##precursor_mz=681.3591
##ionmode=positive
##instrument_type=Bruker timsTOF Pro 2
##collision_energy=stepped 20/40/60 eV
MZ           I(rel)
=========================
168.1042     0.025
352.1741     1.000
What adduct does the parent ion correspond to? [2M+Na]+
What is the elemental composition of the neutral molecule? C17H23N5O2
Precursor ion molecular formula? C34H46N10NaO4+
Label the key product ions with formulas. 352.1741 C17H23N5NaO2+
RDBE: 9
Canonical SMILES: CC(C)c1noc(C23CCCC2CN(C(=O)c2cnn(C)c2)C3)n1
